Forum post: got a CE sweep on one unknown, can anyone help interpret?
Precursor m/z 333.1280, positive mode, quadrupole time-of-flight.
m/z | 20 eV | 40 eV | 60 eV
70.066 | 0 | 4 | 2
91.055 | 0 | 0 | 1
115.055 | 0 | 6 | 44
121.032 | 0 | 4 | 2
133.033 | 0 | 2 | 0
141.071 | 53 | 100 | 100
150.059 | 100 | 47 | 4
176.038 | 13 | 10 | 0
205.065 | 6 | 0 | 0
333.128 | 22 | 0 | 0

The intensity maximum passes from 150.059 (C5H12NO2S+) at low energy to 141.071 (C11H9+) at high energy.
{"adduct": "[M+H]+", "fragments": "176.038 C6H10NO3S+; 150.059 C5H12NO2S+; 141.071 C11H9+", "formula": "C17H20N2O3S", "smiles": "CS(=O)(=O)C1CCN(C(=O)NCc2ccc3ccccc3c2)C1", "name": "3-methanesulfonyl-N-[(naphthalen-2-yl)methyl]pyrrolidine-1-carboxamide"}
